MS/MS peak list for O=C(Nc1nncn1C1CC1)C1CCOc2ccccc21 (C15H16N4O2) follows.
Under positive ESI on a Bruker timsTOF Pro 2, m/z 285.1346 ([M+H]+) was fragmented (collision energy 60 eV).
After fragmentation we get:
idx,m/z,relative abundance,annotation
1,77.0389,36,C6H5+
2,79.0547,30,C6H7+
3,91.0548,6,C7H7+
4,95.0610,8,
5,103.0548,25,C8H7+
6,105.0706,100,C8H9+
7,125.0828,8,C5H9N4+
8,133.0656,17,C9H9O+
CCS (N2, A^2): 160.8
